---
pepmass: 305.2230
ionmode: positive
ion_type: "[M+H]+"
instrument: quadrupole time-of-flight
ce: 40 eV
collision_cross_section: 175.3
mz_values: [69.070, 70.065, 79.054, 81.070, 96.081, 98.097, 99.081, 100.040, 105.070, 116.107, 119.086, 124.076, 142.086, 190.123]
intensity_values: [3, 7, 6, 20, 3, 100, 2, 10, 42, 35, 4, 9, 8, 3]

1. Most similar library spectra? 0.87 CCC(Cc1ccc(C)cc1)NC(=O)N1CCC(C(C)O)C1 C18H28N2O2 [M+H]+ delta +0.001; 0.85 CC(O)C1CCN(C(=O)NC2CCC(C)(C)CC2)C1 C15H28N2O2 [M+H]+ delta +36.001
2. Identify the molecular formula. C18H28N2O2
3. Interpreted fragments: 142.086 C7H12NO2+; 124.076 C7H10NO+; 116.107 C6H14NO+; 100.040 C4H6NO2+; 98.097 C6H12N+; 81.070 C6H9+; 79.054 C6H7+; 70.065 C4H8N+
4. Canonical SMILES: Cc1cccc(C(C)(C)CNC(=O)N2CCC(O)CC2C)c1
